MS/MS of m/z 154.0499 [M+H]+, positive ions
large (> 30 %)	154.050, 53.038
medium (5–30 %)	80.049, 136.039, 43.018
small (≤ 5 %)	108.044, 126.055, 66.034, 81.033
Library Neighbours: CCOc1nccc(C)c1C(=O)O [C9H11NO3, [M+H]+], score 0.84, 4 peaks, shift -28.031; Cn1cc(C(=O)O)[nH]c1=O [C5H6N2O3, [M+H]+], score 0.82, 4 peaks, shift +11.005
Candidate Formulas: C7H7NO3 (+0.2 ppm), C5H9F2NS (+1.6 ppm)
Formula: C7H7NO3
Rdbe: 5
Groups: carboxylic acid, pyridine
Smiles: OC(=O)c1ccc(C)[nH]c1=O
Name: 2-Hydroxy-6-methylnicotinic acid
Instrument: Orbitrap ID-X
Collision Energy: stepped or merged NCE 20/60
